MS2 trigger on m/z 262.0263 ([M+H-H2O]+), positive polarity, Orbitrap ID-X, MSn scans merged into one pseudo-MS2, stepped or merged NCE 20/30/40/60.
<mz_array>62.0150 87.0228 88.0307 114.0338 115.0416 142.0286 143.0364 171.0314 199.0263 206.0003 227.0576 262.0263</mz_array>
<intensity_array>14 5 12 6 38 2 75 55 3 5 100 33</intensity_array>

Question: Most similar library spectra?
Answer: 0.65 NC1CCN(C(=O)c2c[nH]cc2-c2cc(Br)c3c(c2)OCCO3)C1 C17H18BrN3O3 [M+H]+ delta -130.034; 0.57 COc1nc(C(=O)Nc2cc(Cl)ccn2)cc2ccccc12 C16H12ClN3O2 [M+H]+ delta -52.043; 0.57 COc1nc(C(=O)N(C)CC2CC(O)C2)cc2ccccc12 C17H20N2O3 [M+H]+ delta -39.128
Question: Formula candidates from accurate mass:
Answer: C11H12ClF2NOS (-0.1 ppm), C13H10ClNO4 (-0.9 ppm), C9H8F3N3O2S (+2.4 ppm); 23 CHNOPSFCl formulas within 5 ppm
Question: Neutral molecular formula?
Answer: C13H10ClNO4
Question: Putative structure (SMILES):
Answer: O=C(O)c1c[nH]cc1-c1cc(Cl)c2c(c1)OCCO2
